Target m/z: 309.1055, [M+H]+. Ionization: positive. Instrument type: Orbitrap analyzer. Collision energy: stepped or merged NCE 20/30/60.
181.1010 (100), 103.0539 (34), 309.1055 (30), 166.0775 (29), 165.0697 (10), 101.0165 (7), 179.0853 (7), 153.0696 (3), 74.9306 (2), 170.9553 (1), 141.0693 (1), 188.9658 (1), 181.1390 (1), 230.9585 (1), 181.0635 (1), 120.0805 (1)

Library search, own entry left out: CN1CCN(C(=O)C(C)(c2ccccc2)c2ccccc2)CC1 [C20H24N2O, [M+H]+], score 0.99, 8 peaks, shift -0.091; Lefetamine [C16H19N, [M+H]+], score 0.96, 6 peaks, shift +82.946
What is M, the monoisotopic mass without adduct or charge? 308.0983
Which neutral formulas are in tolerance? C9H20Cl2F2N4O (0.0 ppm), C18H16N2OS (-0.4 ppm), C10H18ClFN6S (-1.3 ppm), C10H20N4O3S2 (+1.8 ppm), C13H11F3N6 (-4.9 ppm); 24 CHNOPSFCl formulas within 5 ppm
Neutral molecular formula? C18H16N2OS
Identify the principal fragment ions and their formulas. 181.1010 C14H13+; 179.0853 C14H11+; 166.0775 C13H10+; 165.0697 C13H9+; 103.0539 C8H7+; 101.0165 C3H5N2S+
Substructures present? amide; benzene ring; thiazole
Structure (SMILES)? CC(C(=O)Nc1nccs1)(c1ccccc1)c1ccccc1
Identified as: 2,2-diphenyl-N-(1,3-thiazol-2-yl)propanamide
